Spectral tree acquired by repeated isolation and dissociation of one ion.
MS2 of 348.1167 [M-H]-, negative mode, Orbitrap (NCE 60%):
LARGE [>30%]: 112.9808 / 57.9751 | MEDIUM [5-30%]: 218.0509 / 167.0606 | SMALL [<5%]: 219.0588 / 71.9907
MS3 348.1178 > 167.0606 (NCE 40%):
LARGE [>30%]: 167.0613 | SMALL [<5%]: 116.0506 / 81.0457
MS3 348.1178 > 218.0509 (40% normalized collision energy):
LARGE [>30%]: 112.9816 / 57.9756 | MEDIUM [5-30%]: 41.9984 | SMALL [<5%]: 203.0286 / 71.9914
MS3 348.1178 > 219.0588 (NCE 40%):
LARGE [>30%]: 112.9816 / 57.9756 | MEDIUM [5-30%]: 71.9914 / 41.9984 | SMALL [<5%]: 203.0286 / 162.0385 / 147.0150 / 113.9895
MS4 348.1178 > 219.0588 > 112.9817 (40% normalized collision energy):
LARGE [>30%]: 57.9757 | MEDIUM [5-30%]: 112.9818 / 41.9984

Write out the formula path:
C20H18N3OS- -(C9H11NOS)-> C11H7N2-
C20H18N3OS- -(C9H8N)-> C11H10N2OS-
C20H18N3OS- -(C9H7N)-> C11H11N2OS- -(C8H10)-> C3HN2OS-
1. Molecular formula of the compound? C20H19N3OS
2. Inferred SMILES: CC(c1ccccc1)N1C(=O)C(Cc2c[nH]c3ccccc23)NC1=S
